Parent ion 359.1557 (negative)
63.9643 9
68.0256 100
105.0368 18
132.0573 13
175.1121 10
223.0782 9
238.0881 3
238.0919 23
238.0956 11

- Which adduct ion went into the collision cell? [M-H]-
- State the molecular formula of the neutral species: C18H24N4O2S
- What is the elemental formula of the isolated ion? C18H23N4O2S-
- Which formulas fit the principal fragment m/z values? 238.0919 C12H16NO2S-; 223.0782 C12H15O2S-; 68.0256 C2H2N3-
- Structure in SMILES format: O=S(=O)(NC1CCCn2ncnc21)c1ccc(C2CCCCC2)cc1
- Instrument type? Bruker timsTOF Pro 2
- Which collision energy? 60 eV
- CCS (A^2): 194.8
